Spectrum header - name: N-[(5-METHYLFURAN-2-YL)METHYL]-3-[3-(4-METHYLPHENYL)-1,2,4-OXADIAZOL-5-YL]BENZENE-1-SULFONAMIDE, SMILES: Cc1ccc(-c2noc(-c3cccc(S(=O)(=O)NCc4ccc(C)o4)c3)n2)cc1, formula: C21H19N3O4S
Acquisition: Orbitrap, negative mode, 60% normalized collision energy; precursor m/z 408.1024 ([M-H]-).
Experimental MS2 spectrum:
41.998 20
63.962 31 O2S-
64.970 77 HO2S-
131.061 28
235.087 100 C15H11N2O-
